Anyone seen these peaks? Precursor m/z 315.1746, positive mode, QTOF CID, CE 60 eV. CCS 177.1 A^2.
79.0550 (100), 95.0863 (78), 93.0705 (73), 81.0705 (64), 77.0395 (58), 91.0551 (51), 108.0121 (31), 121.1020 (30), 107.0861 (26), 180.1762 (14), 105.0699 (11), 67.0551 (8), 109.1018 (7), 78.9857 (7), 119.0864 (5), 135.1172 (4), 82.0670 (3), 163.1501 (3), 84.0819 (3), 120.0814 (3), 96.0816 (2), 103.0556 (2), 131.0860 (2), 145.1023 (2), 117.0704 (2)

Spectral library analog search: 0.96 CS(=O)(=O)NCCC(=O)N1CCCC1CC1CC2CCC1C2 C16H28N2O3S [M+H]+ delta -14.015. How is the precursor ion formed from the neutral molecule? [M+H]+. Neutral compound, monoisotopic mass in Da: 314.1664. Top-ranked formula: C15H26N2O3S. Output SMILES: CS(=O)(=O)NCC(=O)N1CCCC1CC1CC2CCC1C2.
